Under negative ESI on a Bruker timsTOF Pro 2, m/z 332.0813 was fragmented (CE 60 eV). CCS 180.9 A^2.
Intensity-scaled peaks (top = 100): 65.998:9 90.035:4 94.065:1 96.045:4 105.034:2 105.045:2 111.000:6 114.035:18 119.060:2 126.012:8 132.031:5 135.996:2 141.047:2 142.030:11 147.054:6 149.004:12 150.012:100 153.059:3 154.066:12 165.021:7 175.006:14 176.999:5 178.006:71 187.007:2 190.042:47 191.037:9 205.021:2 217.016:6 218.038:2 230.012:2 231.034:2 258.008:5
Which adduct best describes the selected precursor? [M-H]-
Formula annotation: C16H16ClN3O3
Assigned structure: Cc1nn(-c2ccc(Cl)cc2)cc1C(=O)N(CC(=O)O)C1CC1
Name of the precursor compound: 2-{1-[1-(4-chlorophenyl)-3-methyl-1H-pyrazol-4-yl]-N-cyclopropylformamido}acetic acid
